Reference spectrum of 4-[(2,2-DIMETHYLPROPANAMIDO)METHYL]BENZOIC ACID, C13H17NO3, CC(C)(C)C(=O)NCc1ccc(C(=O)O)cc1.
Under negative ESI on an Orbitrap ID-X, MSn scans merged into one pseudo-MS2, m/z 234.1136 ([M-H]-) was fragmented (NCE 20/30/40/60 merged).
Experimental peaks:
(41.9983; 10) CNO-
(100.0768; 30) C5H10NO-
(190.1232; 100) C12H16NO-
(234.1128; 24) C13H16NO3-
